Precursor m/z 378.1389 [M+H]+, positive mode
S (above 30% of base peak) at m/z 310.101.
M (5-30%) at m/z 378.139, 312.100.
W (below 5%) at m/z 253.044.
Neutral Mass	377.1310
Formula	C20H19N5OS
Precursor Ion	C20H20N5OS+
Fragments	310.101 C17H16N3OS+, 253.044 C14H9N2OS+
Rdbe	14
Groups	amide, benzene ring, thiophene, imidazole, pyrazole
Smiles	O=C(NCCCn1ccnc1)c1cn(-c2ccccc2)nc1-c1cccs1
Instrument	Bruker timsTOF Pro 2
Collision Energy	20 eV
Ccs	195.6
